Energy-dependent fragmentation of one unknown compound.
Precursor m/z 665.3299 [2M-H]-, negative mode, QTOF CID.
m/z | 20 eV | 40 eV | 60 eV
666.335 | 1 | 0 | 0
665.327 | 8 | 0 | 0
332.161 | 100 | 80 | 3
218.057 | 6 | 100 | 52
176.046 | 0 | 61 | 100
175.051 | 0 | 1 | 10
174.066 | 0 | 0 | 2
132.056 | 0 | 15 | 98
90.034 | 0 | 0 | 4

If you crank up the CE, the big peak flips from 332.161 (C17H22N3O4-) to 176.046 (C8H6N3O2-).
Assigned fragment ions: 332.161 C17H22N3O4-, 218.057 C10H8N3O3-, 176.046 C8H6N3O2-, 132.056 C7H6N3-. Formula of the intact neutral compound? C17H23N3O4. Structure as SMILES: CCCC(O)(CCC)CC(=O)Nc1cccc(-c2noc(=O)[nH]2)c1.
